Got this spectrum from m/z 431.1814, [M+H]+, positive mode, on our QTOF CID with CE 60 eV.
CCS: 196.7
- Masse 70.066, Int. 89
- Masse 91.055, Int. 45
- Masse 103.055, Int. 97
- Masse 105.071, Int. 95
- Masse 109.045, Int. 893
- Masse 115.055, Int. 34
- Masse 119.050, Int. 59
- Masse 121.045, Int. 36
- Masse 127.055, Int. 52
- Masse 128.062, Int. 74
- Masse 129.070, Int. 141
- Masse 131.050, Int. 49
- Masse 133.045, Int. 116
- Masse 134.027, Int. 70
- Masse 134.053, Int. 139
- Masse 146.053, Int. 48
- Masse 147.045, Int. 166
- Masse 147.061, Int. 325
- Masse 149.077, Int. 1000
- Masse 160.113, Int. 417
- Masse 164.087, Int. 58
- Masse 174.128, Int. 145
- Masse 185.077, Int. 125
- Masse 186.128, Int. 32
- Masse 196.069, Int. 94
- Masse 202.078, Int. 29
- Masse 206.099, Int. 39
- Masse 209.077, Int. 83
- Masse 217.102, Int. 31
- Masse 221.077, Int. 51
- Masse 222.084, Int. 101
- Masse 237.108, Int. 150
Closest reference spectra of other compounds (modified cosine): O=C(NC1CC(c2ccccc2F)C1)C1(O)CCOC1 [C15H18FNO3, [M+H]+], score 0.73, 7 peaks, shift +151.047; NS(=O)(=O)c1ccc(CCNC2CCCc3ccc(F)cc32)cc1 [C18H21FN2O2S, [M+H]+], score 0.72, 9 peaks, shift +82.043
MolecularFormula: C23H27FN2O3S
Which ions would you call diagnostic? 109.045 = fluorobenzyl, 70.066 = pyrrolinium (proline/pyrrolidine immonium)
Output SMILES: O=C(CCc1ccc(S(=O)(=O)N2CCCC2)cc1)N1CCCC1c1ccc(F)cc1
